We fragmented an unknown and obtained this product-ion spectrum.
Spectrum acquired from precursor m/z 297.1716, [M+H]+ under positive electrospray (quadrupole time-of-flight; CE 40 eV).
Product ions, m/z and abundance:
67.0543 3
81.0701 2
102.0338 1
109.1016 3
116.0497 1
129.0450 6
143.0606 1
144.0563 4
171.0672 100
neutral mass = 296.1637
precursor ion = C17H21N4O+
fragments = 171.0672 C9H7N4+; 144.0563 C8H6N3+; 129.0450 C8H5N2+
formula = C17H20N4O
rdbe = 10
groups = alcohol; nitrile; benzene ring
smiles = CC1CCC(O)(Cn2ncnc2-c2cccc(C#N)c2)CC1
name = 3-{1-[(1-hydroxy-4-methylcyclohexyl)methyl]-1H-1,2,4-triazol-5-yl}benzonitrile
